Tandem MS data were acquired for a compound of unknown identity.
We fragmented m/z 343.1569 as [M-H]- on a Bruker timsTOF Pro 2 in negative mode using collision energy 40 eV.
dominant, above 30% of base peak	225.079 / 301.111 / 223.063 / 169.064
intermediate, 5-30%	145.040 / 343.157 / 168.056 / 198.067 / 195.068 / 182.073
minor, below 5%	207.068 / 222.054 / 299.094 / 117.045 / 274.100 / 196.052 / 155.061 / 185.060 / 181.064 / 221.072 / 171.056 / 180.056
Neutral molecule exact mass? 344.1637. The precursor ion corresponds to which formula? C21H19N4O-. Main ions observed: 301.111 C18H13N4O-, 225.079 C12H9N4O-, 223.063 C12H7N4O-, 198.067 C11H8N3O-, 195.068 C11H7N4-, 182.073 C11H8N3-, 168.056 C10H6N3-, 145.040 C8H5N2O-. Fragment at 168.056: C10H6N3-. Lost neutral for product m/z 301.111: C3H6. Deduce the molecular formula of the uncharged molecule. C21H20N4O. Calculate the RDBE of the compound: 14. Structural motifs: amide; aniline nitrogen; benzene ring. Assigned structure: c1cccc(C2C(C)CN2C(=O)c2cccc(Nc3cnccn3)c2)c1.
